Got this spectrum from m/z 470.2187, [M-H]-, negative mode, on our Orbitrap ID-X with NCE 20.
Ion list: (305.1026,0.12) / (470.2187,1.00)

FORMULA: C27H29N5O3
GROUPS: amide, benzene ring, piperidine, pyrazole
SMILES: C=CC(=O)N1CCC(C2CCNc3c(C(N)=O)c(-c4ccc(Oc5ccccc5)cc4)nn32)CC1
NAME: Zanubrutinib
